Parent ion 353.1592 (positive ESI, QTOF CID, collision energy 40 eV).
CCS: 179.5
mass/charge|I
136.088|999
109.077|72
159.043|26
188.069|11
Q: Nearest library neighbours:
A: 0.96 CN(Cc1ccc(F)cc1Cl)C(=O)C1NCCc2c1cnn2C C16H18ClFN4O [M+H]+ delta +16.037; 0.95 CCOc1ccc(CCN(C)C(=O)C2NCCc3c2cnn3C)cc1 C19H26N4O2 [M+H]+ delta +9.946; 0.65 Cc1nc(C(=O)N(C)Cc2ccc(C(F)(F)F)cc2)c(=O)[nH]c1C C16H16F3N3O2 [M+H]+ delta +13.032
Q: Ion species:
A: [M+H]+
Q: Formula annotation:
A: C17H19F3N4O
Q: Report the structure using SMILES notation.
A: CN(Cc1cccc(C(F)(F)F)c1)C(=O)C1NCCc2c1cnn2C
